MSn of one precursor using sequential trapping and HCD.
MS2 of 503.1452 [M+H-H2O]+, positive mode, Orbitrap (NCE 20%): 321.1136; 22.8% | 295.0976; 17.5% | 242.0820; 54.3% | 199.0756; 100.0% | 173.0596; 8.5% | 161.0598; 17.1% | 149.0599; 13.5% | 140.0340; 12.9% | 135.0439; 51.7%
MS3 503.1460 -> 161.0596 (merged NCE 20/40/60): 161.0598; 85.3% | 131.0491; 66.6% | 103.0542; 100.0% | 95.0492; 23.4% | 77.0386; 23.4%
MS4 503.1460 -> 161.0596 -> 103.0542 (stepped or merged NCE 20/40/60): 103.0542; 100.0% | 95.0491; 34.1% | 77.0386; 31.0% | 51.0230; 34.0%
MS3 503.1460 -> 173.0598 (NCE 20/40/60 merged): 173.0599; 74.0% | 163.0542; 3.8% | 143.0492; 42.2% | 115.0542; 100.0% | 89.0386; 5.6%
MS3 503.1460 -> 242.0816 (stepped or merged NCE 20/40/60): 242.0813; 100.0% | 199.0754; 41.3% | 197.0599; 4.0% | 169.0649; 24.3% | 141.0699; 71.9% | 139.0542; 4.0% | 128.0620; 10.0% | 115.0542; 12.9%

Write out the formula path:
C27H23N2O8+ -(C17H14N2O6)-> C10H9O2+ -(C2H2O2)-> C8H7+
C27H23N2O8+ -(C16H14N2O6)-> C11H9O2+
C27H23N2O8+ -(C13H11NO5)-> C14H12NO3+
Q: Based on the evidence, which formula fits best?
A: C27H24N2O9
Q: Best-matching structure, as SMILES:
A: O=C(Oc1ccc([N+](=O)[O-])cc1)N1CCC(C(O)(c2ccc3c(c2)OCO3)c2ccc3c(c2)OCO3)CC1
